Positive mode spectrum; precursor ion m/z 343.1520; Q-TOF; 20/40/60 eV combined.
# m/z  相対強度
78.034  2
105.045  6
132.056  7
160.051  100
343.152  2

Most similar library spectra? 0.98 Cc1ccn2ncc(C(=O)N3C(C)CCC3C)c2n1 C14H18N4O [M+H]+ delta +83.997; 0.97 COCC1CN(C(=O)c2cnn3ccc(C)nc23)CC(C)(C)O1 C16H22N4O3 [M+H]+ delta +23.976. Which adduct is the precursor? [M+H]+. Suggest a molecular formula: C16H18N6O3. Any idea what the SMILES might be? Cc1ccn2ncc(C(=O)N3CC(C)OC(c4nc(C)no4)C3)c2n1. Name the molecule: (2R,6R)-2-methyl-6-(3-methyl-1,2,4-oxadiazol-5-yl)-4-{5-methylpyrazolo[1,5-a]pyrimidine-3-carbonyl}morpholine.
